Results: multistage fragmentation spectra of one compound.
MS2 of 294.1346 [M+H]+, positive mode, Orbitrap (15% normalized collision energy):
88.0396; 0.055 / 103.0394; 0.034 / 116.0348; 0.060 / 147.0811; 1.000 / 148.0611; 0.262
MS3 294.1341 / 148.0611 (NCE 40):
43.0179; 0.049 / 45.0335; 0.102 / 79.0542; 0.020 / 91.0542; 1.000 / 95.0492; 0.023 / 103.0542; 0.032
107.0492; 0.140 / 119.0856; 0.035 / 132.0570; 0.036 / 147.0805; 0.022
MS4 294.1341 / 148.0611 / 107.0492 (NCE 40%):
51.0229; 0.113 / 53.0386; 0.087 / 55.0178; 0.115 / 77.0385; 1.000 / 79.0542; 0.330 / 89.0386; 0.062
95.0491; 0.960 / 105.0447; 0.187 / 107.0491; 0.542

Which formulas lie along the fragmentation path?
C15H20NO5+, minus C10H10O gives C5H10NO4+
- Empirical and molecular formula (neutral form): C15H19NO5
- Translate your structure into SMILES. COC(=O)COCC(=O)NC1CC(C)Oc2ccccc21
